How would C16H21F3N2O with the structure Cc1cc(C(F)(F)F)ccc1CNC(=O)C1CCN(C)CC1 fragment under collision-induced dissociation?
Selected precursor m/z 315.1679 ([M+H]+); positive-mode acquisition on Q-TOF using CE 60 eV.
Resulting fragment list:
[173.058, 100]
[133.045, 76]
[108.081, 72]
[98.097, 67]
[93.057, 58]
[126.092, 47]
[70.065, 33]
[153.052, 24]
[96.081, 22]
[98.060, 21]
[107.073, 17]
[106.065, 16]
